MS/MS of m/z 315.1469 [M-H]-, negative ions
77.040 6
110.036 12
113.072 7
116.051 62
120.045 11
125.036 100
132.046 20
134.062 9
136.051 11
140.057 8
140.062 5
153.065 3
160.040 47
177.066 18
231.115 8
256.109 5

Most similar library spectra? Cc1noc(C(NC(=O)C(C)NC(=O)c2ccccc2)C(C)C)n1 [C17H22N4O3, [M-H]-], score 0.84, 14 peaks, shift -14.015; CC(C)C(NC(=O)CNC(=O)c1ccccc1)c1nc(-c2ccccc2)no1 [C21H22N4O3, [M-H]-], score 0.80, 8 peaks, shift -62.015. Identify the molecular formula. C16H20N4O3. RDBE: 9. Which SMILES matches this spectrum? Cc1noc(C(NC(=O)CNC(=O)c2ccccc2)C(C)C)n1. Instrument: Bruker timsTOF Pro 2. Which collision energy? 40 eV. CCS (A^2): 180.3.
